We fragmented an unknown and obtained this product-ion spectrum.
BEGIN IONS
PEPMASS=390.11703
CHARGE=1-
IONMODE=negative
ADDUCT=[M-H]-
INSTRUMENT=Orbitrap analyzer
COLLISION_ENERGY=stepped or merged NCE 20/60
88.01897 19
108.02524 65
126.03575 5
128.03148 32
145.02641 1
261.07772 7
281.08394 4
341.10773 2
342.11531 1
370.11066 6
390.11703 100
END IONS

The [M-H]- assignment implies a neutral mass of 390.11703 + 1.0073 = 391.1243 Da.
Of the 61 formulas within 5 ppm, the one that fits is C21H15F2N5O (-0.4 ppm, RDBE 16).
Main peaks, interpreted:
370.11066 C21H13FN5O-, loss of hydrogen fluoride (FH)
261.07772 C15H9N4O-, loss of C6H5F2N
128.03148 C6H4F2N-, loss of C15H10N4O
108.02524 C6H3FN-, loss of C15H11FN4O
88.01897 C6H2N-, loss of C15H12F2N4O
All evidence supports C21H15F2N5O with the connectivity Nc1ccc(F)c(C(=O)c2c[nH]c3ncc(-c4cnc(C5CC5)nc4)cc23)c1F.
